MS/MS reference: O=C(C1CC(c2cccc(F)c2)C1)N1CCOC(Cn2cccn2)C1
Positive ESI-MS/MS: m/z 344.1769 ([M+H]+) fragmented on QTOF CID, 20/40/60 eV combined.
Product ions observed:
strong (>30%): 109.045 149.077 168.114 344.178
medium (5-30%): 100.076 125.072 129.070 134.053 147.061
weak (<5%): 83.030 107.061 121.045 127.055 128.063 133.045 276.140
Ion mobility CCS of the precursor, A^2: 185.2
